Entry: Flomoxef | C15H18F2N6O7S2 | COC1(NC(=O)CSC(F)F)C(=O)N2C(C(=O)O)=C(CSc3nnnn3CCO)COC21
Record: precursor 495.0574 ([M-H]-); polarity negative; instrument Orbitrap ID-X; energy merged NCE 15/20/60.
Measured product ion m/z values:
42.0093:56 82.9767:58[CHF2S-] 145.0181:999
